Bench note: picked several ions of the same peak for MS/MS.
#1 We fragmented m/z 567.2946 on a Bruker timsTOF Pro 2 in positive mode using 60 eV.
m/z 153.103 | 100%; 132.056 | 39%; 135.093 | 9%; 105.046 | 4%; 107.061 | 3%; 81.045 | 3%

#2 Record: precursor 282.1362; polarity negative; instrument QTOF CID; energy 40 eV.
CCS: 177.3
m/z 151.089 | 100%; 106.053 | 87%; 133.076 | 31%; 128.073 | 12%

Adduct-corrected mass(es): 283.1437 from 567.2946 as [2M+H]+, 283.1435 from 282.1362 as [M-H]-.
{"formula": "C15H17N5O", "fragments": "from the [M-H]- precursor, 151.089 C8H11N2O-, 133.076 C8H9N2-, 106.053 C6H6N2-", "smiles": "N#Cc1ncccc1NCC1CCCOC1c1cn[nH]c1"}
